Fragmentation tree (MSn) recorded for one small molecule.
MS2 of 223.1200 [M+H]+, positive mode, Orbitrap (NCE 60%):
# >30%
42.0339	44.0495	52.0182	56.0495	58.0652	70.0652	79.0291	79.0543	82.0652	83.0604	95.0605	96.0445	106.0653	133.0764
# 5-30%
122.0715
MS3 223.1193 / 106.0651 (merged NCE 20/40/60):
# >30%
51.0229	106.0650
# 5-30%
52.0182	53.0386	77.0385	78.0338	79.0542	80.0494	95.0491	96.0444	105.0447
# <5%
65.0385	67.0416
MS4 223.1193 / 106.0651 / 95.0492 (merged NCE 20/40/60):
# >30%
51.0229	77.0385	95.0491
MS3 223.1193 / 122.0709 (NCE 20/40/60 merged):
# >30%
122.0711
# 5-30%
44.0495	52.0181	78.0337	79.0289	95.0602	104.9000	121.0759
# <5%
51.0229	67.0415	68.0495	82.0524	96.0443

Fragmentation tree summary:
C10H15N4O2+, minus C4H7NO2 gives C6H8N3+
Q: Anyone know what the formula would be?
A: C10H14N4O2
Q: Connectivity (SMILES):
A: CN1CCN(c2ccc(C(=O)O)nn2)CC1
